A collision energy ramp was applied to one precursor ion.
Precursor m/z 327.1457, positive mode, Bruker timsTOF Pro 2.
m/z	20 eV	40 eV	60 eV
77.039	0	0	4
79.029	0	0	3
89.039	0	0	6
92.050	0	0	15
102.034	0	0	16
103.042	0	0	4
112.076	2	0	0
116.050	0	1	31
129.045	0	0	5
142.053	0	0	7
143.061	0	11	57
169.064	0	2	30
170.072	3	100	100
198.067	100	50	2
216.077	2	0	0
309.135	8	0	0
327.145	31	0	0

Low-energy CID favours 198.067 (C11H8N3O+), whereas high-energy CID favours 170.072 (C10H8N3+).
Adduct	[M+H]+
Fragments	198.067 C11H8N3O+, 170.072 C10H8N3+, 169.064 C12H9O+, 143.061 C9H7N2+, 116.050 C8H6N+, 102.034 C7H4N+, 92.050 C6H6N+
Formula	C17H18N4O3
Smiles	N1(C(=O)c2cccc(Nc3cnccn3)c2)CCCC(C(=O)O)C1
